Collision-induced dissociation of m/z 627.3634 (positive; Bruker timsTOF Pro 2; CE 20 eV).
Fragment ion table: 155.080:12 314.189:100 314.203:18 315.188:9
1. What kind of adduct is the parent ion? [2M+H]+
2. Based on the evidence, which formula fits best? C18H23N3O2
3. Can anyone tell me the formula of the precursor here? C36H47N6O4+
4. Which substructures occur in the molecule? lactam; urea; benzene ring
5. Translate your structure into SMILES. CN1CC(NC(=O)N2CCC=C(c3ccccc3)C2)CCC1=O
